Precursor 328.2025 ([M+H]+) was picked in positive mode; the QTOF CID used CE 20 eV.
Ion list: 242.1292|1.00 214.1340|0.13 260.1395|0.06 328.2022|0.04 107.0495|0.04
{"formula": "C19H25N3O2", "rdbe": "9", "smiles": "CC(C)c1cc(NC(=O)C(OC2CCCC2)c2ccccc2)[nH]n1", "name": "2-(cyclopentyloxy)-2-phenyl-N-[3-(propan-2-yl)-1H-pyrazol-5-yl]acetamide"}
